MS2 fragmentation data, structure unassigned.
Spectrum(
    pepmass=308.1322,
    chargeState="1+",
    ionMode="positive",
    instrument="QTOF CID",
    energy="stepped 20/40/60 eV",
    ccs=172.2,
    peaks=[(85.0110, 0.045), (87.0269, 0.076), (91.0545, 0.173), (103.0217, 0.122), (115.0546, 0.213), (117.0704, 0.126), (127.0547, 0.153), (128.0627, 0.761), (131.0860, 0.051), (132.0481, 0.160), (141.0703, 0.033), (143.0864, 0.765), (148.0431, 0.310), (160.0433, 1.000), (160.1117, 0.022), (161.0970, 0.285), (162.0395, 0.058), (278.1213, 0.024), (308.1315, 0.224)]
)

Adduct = [M+H]+
Neutral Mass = 307.1242
Precursor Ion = C16H22NO3S+
Formula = C16H21NO3S
Smiles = O=C(NCC1CCOC1c1ccccc1)C1(O)CCSC1
